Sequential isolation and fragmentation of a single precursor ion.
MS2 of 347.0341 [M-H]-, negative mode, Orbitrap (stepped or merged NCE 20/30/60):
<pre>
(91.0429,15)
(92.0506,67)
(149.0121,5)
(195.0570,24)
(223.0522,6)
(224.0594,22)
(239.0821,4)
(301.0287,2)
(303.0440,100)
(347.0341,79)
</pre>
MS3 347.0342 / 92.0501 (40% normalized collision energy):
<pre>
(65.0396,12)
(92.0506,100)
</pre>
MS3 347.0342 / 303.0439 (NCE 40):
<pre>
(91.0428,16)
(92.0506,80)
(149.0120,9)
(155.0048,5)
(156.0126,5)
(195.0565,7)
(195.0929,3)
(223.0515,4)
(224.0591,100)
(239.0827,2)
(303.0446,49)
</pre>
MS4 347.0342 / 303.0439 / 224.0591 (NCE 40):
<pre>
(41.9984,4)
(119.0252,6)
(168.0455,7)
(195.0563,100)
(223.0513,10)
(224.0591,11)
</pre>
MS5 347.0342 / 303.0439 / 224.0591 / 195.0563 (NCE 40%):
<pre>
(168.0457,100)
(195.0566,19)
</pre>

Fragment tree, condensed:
C15H11N2O6S-, minus C9H5NO6S gives C6H6N-
C15H11N2O6S-, minus CO2 gives C14H11N2O4S-
{"formula": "C15H12N2O6S", "smiles": "Cn1c(=O)oc2cc(S(=O)(=O)Nc3ccccc3C(=O)O)ccc21"}
